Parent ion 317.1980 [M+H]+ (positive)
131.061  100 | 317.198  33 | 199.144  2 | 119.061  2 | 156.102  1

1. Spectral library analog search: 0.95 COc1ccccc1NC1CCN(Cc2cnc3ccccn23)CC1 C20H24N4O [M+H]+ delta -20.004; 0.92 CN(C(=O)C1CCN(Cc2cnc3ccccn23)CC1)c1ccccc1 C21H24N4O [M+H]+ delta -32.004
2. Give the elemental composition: C17H24N4O2
3. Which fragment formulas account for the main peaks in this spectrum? 131.061 C8H7N2+
4. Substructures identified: tertiary amine, carbamate, pyridine, piperidine, imidazole
5. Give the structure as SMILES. CCOC(=O)N(C)C1CCN(Cc2cnc3ccccn23)CC1
6. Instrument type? Bruker timsTOF Pro 2
7. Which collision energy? 20 eV
8. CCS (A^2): 181.5
